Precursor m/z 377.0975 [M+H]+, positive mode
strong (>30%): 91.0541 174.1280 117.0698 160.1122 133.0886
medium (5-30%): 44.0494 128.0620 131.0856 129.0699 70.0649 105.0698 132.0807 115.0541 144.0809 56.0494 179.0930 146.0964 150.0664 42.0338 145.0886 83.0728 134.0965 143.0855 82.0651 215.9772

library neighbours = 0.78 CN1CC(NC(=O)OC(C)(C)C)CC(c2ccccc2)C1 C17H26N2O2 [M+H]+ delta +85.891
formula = C17H21BrN4O
fragments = 174.1280 C12H16N+, 160.1122 C11H14N+, 133.0886 C9H11N+, 131.0856 C10H11+, 128.0620 C10H8+, 117.0698 C9H9+, 91.0541 C7H7+, 44.0494 C2H6N+
class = Organoheterocyclic compounds > Piperidines > Phenylpiperidines
smiles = CN1CC(Nc2cnn(C)c(=O)c2Br)CC(c2ccccc2)C1
instrument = Orbitrap ID-X
collision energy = NCE 60%
